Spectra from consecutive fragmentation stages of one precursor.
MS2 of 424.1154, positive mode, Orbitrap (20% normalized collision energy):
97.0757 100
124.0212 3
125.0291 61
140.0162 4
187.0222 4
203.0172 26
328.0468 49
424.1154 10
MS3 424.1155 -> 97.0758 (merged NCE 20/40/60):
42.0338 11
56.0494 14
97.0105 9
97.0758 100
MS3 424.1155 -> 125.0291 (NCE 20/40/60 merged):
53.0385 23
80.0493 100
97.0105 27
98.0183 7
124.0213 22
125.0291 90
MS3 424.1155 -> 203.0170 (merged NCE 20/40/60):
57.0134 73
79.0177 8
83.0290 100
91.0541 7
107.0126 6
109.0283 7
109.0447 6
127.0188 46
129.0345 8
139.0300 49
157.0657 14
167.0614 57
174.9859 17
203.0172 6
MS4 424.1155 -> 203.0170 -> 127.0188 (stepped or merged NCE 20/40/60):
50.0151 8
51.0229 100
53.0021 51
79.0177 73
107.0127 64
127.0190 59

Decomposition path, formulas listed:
C19H23FN3O3S2+ -(C14H14FNO3S2)-> C5H9N2+
C19H23FN3O3S2+ -(C13H16FN2O3S)-> C6H7NS+
C19H23FN3O3S2+ -(C11H15N3S)-> C8H8FO3S+
1. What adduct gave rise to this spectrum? [M+H]+
2. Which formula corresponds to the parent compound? C19H22FN3O3S2
3. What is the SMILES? CCOc1ccc(S(=O)(=O)NCC(c2ccsc2)n2nc(C)cc2C)cc1F
